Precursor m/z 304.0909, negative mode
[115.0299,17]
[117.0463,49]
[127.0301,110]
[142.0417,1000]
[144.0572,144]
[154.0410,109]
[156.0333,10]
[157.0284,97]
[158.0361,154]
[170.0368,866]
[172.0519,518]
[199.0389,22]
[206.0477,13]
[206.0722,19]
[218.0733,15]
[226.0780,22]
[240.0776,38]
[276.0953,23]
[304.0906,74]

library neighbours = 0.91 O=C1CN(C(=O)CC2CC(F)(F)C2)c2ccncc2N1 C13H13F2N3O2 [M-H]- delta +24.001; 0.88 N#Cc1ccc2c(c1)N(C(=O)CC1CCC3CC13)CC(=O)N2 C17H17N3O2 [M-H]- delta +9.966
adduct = [M-H]-
formula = C15H13F2N3O2
precursor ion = C15H12F2N3O2-
smiles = N#Cc1ccc2c(c1)N(C(=O)CC1CC(F)(F)C1)CC(=O)N2
instrument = Bruker timsTOF Pro 2
collision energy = 40 eV
ccs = 167.5
